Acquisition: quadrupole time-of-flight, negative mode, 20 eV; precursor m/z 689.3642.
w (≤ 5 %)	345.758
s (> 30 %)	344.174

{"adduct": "[2M-H]-", "neutral_mass": "345.1841", "formula": "C22H23N3O", "fragments": "344.174 C22H22N3O-", "rdbe": "13"}
